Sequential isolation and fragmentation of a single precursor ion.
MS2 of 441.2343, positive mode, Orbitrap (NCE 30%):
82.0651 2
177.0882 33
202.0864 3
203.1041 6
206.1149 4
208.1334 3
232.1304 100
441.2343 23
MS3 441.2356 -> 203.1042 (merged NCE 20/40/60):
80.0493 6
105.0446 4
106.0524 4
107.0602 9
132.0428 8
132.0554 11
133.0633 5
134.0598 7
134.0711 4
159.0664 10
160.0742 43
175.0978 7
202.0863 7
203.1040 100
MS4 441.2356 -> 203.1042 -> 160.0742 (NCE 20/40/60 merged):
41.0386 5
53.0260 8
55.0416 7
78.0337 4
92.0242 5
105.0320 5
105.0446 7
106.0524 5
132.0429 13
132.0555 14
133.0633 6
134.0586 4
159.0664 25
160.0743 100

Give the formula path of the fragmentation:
C21H29N8O3+ -(C12H18N2O3)-> C9H11N6+ -(CH3N2)-> C8H8N4+
- What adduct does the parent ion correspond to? [M+H]+
- Assigned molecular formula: C21H28N8O3
- Compound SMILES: COc1ccc(CCNC(=O)CN2CCN(c3ncnc4c3nnn4C)CC2)cc1OC
